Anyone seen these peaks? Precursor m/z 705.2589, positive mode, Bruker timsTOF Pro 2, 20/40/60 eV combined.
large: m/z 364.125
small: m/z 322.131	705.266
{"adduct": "[2M+Na]+", "formula": "C16H18F3N3O2"}
